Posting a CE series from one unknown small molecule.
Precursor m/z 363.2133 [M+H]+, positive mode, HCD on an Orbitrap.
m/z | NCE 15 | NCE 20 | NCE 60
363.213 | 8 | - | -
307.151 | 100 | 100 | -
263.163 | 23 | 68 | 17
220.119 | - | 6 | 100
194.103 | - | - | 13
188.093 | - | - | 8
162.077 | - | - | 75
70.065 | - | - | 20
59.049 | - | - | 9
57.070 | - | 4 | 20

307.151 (C13H19N6O3+) is most intense at low collision energy but is overtaken by 220.119 (C10H14N5O+) at high collision energy.
Q: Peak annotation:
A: 307.151 C13H19N6O3+, 220.119 C10H14N5O+, 194.103 C8H12N5O+, 162.077 C7H8N5+, 70.065 C4H8N+, 57.070 C4H9+
Q: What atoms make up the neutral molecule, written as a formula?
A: C17H26N6O3
Q: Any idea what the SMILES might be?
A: N1(C(=O)OC(C)(C)C)CCN(c2ncnc3c2ncn3CCOC)CC1
Q: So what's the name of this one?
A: tert-butyl 4-[9-(2-methoxyethyl)-9H-purin-6-yl]piperazine-1-carboxylate
